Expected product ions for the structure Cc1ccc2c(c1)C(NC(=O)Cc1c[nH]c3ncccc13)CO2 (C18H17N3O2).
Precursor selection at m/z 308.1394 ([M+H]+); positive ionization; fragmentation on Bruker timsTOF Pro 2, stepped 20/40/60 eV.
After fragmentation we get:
strong (>30%): 131.061 [C8H7N2+] 308.140 [C18H18N3O2+]
medium (5-30%): 176.082 [C9H10N3O+] 104.050 [C7H6N+] 159.056 [C9H7N2O+]
weak (<5%): 105.070 [C8H9+]
CCS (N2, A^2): 184.3
